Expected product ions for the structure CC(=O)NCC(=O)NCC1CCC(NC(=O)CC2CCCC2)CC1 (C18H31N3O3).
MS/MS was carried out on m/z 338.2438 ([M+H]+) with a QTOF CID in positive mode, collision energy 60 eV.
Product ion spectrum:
67.0543 13 = C5H7+ / 83.0856 9 = C6H11+ / 93.0699 8 = C7H9+ / 95.0856 100 = C7H11+ / 111.0807 3 = C7H11O+ / 112.1123 34 = C7H14N+ / 128.1075 19 = C7H14NO+ / 169.1350 4 = C9H17N2O+
